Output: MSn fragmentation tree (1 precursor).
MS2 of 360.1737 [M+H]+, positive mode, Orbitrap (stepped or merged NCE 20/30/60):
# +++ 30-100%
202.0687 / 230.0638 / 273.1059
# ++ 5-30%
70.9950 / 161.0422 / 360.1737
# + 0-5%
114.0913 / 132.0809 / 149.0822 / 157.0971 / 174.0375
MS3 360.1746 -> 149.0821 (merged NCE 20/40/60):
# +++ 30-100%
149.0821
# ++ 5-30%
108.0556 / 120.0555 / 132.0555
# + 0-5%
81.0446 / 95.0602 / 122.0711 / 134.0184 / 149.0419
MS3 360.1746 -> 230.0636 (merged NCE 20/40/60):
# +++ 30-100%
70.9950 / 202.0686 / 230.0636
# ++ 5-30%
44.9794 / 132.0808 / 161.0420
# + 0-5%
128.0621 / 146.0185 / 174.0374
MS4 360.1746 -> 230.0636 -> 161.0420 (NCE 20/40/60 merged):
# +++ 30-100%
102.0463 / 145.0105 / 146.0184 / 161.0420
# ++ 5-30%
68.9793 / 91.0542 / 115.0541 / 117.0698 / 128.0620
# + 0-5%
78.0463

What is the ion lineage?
C19H26N3O2S+ -(C6H14N2O)-> C13H12NOS+
Top-ranked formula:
C19H25N3O2S
Translate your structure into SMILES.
CCc1ccc(-c2nc(C)c(C(=O)NCCN3CCOCC3)s2)cc1
